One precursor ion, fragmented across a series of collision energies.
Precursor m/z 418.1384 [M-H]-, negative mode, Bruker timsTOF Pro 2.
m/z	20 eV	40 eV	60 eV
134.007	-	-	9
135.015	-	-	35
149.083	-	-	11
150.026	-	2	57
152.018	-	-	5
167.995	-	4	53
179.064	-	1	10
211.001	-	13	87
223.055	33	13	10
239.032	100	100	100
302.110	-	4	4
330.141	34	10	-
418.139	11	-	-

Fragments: 239.032 C10H11N2OS2-; 211.001 C8H7N2OS2-; 179.064 C9H11N2S-; 150.026 C7H6N2S-
Formula: C19H25N5O2S2
Smiles: c1(C)sc2nc(SC(C)C(=O)Nc3ccnn3C(C)C)n(CC)c(=O)c2c1C
